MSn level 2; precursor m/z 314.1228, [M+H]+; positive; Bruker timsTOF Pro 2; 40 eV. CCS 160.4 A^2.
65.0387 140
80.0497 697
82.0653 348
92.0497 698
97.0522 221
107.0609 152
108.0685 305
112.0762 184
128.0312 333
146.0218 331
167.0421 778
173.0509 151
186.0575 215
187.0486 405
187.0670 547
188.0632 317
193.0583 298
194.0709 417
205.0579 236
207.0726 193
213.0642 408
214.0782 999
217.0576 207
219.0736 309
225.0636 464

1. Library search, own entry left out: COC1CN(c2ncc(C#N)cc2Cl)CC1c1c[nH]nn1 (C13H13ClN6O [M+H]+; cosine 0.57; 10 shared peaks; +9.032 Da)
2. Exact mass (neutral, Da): 313.1150
3. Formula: C13H14F3N5O
4. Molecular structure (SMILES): c1[nH]nnc1C1CN(c2ncccc2C(F)(F)F)CC1OC
